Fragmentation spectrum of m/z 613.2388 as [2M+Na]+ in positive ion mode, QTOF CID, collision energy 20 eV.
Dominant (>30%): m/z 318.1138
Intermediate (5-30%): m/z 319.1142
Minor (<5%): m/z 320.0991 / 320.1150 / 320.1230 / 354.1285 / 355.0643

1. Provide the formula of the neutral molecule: C15H21NO3S
2. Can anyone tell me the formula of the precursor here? C30H42N2NaO6S2+
3. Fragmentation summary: 318.1138 C15H21NNaO3S+
